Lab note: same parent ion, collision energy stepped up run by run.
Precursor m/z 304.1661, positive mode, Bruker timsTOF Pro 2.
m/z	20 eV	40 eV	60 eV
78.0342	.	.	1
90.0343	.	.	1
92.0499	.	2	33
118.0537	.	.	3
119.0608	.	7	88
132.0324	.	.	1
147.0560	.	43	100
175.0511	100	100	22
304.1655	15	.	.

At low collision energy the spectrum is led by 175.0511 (C9H7N2O2+); at high energy, 147.0560 (C8H7N2O+) takes over.
adduct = [M+H]+
fragments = 175.0511 C9H7N2O2+, 147.0560 C8H7N2O+, 119.0608 C7H7N2+, 92.0499 C6H6N+
formula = C16H21N3O3
smiles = CCN(CC1CCCO1)C(=O)c1ccc2c(c1)[nH]c(=O)n2C
